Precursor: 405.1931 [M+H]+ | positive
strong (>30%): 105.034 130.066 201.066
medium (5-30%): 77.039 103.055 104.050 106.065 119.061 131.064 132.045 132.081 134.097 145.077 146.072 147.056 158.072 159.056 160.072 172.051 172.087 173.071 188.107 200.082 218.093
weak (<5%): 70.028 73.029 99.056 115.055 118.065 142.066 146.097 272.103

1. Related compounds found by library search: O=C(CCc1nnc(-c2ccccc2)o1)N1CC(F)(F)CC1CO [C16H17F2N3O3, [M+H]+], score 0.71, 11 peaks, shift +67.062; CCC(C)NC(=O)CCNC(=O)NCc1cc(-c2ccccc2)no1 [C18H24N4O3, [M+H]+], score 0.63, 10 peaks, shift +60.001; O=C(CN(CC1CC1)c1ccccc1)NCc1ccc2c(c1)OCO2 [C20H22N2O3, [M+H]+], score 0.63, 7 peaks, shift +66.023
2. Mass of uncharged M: 404.1848
3. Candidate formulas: C17H30Cl2N6O (0.0 ppm), C23H24N4O3 (+2.4 ppm), C15H31F2N2O6P (-7.3 ppm), C11H21F5N10O (+9.5 ppm); 119 CHNOPSFCl formulas within 10 ppm
4. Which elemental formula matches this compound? C23H24N4O3
5. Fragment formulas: 201.066 C11H9N2O2+, 172.087 C10H10N3+, 130.066 C9H8N+, 104.050 C7H6N+, 77.039 C6H5+
6. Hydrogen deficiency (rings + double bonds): 14
7. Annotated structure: O=C(CCc1nnc(-c2ccccc2)o1)NCCC(=O)N1CCCc2ccccc21
8. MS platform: Bruker timsTOF Pro 2
9. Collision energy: 60 eV
10. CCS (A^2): 199.8
